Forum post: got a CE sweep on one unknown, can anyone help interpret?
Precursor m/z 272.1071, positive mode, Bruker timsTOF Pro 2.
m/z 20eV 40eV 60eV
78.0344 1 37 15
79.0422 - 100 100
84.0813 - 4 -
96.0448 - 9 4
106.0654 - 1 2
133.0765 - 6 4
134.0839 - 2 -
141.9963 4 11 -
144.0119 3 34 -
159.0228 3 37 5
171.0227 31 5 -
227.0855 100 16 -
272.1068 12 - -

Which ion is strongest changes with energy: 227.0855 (C10H15N2O2S+) at the low end, 79.0422 (C5H5N+) at the high end.
adduct	[M+H]+
fragments	227.0855 C10H15N2O2S+, 171.0227 C6H7N2O2S+, 159.0228 C5H7N2O2S+, 144.0119 C5H6NO2S+, 141.9963 C5H4NO2S+, 79.0422 C5H5N+, 78.0344 C5H4N+
formula	C11H17N3O3S
smiles	CCC(C)C(NS(=O)(=O)c1cccnc1)C(N)=O
